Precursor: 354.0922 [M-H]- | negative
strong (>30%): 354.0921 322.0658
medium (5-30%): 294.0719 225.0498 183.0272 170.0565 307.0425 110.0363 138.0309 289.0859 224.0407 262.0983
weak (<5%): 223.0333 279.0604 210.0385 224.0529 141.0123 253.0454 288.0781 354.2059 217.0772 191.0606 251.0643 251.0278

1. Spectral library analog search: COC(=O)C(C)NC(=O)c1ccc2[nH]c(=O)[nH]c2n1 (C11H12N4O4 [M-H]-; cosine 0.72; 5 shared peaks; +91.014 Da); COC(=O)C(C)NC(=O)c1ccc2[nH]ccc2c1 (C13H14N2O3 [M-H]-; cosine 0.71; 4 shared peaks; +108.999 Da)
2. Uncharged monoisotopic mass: 355.0991
3. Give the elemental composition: C18H17N3O3S
4. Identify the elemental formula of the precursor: C18H16N3O3S-
5. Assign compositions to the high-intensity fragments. 322.0658 C17H12N3O2S-, 294.0719 C16H12N3OS-, 279.0604 C16H11N2OS-, 225.0498 C13H9N2S-, 223.0333 C13H7N2S-
6. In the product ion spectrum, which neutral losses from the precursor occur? CH4O (methanol) to 322.0658
7. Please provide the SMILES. COC(=O)N(C)CC(=O)Nc1nc(-c2ccc3ccccc3c2)cs1
8. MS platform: Bruker timsTOF Pro 2
9. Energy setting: 20/40/60 eV combined
10. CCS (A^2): 192.6
